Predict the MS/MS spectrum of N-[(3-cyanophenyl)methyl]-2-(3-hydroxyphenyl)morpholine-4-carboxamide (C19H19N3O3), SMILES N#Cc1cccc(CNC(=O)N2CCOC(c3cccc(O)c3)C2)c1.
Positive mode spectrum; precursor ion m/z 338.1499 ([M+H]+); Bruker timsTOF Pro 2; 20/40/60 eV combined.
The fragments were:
180.1028 <100>(C10H14NO2+)  338.1509 <20>(C19H20N3O3+)  135.0695 <13>(C8H9NO+)  91.0553 <12>(C7H7+)  116.0505 <9>(C8H6N+)  107.0500 <7>(C7H7O+)  136.0763 <7>(C8H10NO+)  134.0614 <7>(C8H8NO+)  162.0924 <6>(C10H12NO+)  127.0552 <6>(C10H7+)  146.0616 <4>(C9H8NO+)  205.0979 <4>(C11H13N2O2+)  121.0653 <3>(C8H9O+)  119.0503 <3>(C8H7O+)  120.0529 <3>  145.0659 <3>(C10H9O+)  117.0714 <3>(C9H9+)  147.0682 <3>(C9H9NO+)  118.0658 <3>(C8H8N+)
CCS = 175.4
